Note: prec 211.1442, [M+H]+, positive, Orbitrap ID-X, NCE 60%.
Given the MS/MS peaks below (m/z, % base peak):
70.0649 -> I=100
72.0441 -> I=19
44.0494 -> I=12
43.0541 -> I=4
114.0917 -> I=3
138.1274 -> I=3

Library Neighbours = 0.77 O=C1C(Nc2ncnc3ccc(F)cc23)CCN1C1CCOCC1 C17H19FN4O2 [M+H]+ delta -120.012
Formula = C11H18N2O2
Precursor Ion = C11H19N2O2+
Fragments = 114.0917 C6H12NO+, 72.0441 C3H6NO+, 70.0649 C4H8N+, 44.0494 C2H6N+, 43.0541 C3H7+
Rdbe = 4
Class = Organic acids and derivatives > Carboxylic acids and derivatives > Amino acids, peptides, and analogues
Np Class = Amino acids and Peptides; Small peptides
Smiles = CC(C)CC1NC(=O)C2CCCN2C1=O
